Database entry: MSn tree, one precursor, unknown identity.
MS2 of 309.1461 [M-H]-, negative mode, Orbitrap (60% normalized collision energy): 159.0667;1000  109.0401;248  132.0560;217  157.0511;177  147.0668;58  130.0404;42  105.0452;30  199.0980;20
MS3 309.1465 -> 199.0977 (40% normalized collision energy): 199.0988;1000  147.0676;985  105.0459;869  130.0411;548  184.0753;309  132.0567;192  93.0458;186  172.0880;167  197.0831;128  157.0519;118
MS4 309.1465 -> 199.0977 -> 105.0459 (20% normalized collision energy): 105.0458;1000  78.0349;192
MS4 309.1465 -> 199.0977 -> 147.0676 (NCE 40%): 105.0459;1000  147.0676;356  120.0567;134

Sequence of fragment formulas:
C16H17N6O- -(C5H6N2O)-> C11H11N4- -(C5H6N2)-> C6H5N2-
C16H17N6O- -(C5H6N2O)-> C11H11N4- -(C4H4)-> C7H7N4-
Which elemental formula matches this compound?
C16H18N6O
Structure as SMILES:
Cc1ccc(=O)n(CC2CN(c3ncnc4cc(C)[nH]c34)C2)n1
